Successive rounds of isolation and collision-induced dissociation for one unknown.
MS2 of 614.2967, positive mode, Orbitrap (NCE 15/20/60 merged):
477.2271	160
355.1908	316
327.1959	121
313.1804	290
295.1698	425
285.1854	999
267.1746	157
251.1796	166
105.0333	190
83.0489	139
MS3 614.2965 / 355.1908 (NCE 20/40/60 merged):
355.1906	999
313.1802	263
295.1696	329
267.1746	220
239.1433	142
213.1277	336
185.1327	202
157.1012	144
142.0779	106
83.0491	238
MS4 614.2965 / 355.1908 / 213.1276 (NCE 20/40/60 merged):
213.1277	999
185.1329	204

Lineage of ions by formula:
C33H44NO10+, minus C11H17NO6 gives C22H27O4+
{"adduct": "[M+NH4]+", "formula": "C33H40O10", "smiles": "CC(=O)OC1C(C)=CC(=O)C(OC(C)=O)C(C)(C)C=CC(C)C(=O)C2(OC(C)=O)CC(C)C(OC(=O)c3ccccc3)C12"}
